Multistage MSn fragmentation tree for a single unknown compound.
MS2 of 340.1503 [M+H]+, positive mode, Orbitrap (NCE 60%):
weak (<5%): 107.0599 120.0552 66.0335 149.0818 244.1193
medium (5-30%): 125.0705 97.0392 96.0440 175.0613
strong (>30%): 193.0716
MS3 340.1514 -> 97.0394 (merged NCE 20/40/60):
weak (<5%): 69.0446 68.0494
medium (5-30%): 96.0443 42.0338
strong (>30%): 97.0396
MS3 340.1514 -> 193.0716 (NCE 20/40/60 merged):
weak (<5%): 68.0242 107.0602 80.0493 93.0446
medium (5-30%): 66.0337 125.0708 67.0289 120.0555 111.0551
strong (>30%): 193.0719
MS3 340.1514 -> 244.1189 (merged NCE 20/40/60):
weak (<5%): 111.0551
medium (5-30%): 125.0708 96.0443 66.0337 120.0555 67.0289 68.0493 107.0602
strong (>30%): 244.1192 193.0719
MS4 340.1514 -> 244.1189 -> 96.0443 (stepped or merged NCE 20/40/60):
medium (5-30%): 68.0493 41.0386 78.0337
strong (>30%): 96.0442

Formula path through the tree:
C16H18N7O2+ -(C12H13N5O)-> C4H5N2O+
C16H18N7O2+ -(C4H4N2O)-> C12H14N5O+ -(C7H8N4)-> C5H6NO+
1. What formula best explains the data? C16H17N7O2
2. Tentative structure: Cc1cc(C)n2nc(C(=O)N3CCC(Oc4ncccn4)C3)nc2n1
